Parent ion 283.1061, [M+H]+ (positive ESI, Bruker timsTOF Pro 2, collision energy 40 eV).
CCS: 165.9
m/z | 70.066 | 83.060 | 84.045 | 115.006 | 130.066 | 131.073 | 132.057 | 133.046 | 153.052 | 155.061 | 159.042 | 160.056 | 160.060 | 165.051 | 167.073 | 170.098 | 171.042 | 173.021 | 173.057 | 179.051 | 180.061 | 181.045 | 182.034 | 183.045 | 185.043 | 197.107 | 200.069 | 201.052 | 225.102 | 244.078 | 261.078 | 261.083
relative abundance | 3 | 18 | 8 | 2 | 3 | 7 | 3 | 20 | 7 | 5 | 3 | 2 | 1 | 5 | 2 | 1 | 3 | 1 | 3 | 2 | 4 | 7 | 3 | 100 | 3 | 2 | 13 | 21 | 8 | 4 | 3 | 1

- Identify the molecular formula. C14H13F3N2O
- Suggested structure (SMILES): O=C(NCC#Cc1cccc(C(F)(F)F)c1)NC1CC1
- Name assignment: 3-cyclopropyl-1-{3-[3-(trifluoromethyl)phenyl]prop-2-yn-1-yl}urea
